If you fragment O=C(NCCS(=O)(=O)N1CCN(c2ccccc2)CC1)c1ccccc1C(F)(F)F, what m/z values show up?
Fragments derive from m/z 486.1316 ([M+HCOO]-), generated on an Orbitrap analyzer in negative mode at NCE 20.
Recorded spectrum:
dominant: [225.069; 440.126 [C20H21F3N3O3S-]]
intermediate: [44.998]
minor: [278.010]
